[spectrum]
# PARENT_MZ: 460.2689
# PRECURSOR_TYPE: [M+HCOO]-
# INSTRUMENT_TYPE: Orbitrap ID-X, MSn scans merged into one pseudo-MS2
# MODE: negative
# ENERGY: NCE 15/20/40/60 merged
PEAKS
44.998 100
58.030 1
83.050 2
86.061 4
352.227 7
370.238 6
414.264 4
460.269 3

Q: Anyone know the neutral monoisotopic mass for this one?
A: 415.2723
Q: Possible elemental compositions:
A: C20H37F4NO3 (-0.6 ppm), C20H38ClN5O2 (-1.7 ppm), C25H37NO4 (-3.8 ppm), C16H39FN5O4P (-4.0 ppm), C26H35F2NO (+4.9 ppm); 19 CHNOPSFCl formulas within 5 ppm
Q: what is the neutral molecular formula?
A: C25H37NO4
Q: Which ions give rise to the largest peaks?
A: 414.264 C25H36NO4-; 370.238 C23H32NO3-; 352.227 C23H30NO2-; 86.061 C4H8NO-
Q: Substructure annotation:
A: amide; alcohol; benzene ring
Q: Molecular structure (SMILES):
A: CCNC(=O)CCCC=CCC1C(O)CC(O)C1C=CC(O)CCc1ccccc1
Q: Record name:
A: Bimatoprost
